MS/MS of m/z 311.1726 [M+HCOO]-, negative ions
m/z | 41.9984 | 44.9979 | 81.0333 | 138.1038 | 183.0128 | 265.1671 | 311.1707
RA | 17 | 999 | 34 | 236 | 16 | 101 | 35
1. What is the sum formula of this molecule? C13H22N4O2
2. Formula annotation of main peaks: 265.1671 C13H21N4O2-, 138.1038 C7H12N3-, 81.0333 C3H3N3-
3. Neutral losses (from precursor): CH2O2 (formic acid from the adduct) to 265.1671
4. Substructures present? urea, pyrazole
5. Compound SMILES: CC(C)Cn1cc(NC(=O)NC2(C)CCOC2)cn1
6. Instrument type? Orbitrap ID-X, MSn scans merged into one pseudo-MS2
7. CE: NCE 15/20/40/60 merged
